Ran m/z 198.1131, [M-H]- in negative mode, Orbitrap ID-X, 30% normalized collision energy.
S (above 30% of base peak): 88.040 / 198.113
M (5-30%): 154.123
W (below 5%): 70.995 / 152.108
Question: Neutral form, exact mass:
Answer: 199.1208
Question: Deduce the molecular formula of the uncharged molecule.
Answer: C10H17NO3
Question: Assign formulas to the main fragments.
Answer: 154.123 C9H16NO-, 88.040 C3H6NO2-
Question: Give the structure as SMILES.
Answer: C(=O)(NC(C)C(=O)O)C1CCCCC1
